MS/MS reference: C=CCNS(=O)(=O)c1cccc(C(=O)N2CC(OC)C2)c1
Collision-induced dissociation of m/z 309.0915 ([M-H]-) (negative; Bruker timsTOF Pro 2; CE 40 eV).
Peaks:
strong (>30%): 190.0873 [C11H12NO2-] 158.0609 [C10H8NO-] 132.0455 [C8H6NO-] 131.0369 120.0117 [C3H6NO2S-] 64.9711 [HO2S-]
medium (5-30%): 254.0501 [C11H12NO4S-] 188.0165 158.0637 147.0312 130.0295 [C8H4NO-] 63.9628 [O2S-]
Collision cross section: 173.9
